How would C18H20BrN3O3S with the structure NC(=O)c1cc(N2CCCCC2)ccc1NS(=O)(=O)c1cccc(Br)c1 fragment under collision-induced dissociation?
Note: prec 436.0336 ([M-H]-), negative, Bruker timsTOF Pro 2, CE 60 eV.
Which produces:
78.9185 100 Br-
117.0466 4 C7H5N2-
154.9487 10 C6H4Br-
160.0531 10 C8H6N3O-
160.0576 2
218.1304 18 C12H16N3O-
218.9116 74 C6H4BrO2S-
348.9629 2
377.9574 5 C14H9BrN3O3S-
Collision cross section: 197.8
